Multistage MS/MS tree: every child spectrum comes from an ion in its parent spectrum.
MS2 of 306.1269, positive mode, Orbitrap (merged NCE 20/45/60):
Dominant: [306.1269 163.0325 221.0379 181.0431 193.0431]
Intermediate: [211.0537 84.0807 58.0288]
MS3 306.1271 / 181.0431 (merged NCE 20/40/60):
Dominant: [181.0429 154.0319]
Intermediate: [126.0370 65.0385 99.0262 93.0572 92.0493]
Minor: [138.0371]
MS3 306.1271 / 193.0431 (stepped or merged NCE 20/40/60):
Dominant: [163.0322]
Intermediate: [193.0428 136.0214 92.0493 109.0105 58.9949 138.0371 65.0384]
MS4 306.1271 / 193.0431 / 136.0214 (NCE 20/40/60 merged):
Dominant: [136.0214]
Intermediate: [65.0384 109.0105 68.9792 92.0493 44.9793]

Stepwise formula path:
C15H20N3O2S+, minus C7H11NO gives C8H9N2OS+
C15H20N3O2S+, minus C6H11NO gives C9H9N2OS+, minus C2H3NO gives C7H6NS+
Q: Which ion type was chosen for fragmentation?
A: [M+H]+
Q: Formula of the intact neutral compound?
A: C15H19N3O2S
Q: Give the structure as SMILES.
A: Cc1sc2ncn(CC(=O)NC3CCCC3)c(=O)c2c1C
